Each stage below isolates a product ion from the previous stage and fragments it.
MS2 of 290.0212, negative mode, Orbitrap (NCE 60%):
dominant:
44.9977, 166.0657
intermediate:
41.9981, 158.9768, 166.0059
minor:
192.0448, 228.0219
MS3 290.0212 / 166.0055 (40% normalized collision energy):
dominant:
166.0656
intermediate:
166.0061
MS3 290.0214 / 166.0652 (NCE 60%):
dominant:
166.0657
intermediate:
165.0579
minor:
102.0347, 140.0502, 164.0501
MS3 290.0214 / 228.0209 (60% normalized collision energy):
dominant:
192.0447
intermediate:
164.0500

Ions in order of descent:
C14H9ClNO4-, minus C2HClO4 gives C12H8N-
C14H9ClNO4-, minus CH2O3 gives C13H7ClNO-
Adduct	[M-H]-
Formula	C14H10ClNO4
Class	Benzoic acids and derivatives
Smiles	O=C(O)c1ccccc1Nc1cc(Cl)ccc1C(=O)O
Name	Lobenzarit
